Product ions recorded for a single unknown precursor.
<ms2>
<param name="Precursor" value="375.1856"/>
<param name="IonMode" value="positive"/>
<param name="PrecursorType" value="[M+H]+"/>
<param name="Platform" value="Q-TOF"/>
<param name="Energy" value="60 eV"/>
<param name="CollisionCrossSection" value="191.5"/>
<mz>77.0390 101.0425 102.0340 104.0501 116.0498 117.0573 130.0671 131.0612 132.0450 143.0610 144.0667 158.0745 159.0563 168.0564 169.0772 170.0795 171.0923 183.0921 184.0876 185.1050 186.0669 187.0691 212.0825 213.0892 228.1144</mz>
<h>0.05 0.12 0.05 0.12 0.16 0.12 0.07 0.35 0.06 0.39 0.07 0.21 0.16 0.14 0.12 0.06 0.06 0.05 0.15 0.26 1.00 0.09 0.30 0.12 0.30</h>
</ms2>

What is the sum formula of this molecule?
C19H26N4O2S
Propose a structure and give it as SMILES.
CC1CN(C(=O)Nc2cnn(-c3ccccc3)c2C(C)C)CCS(=O)C1
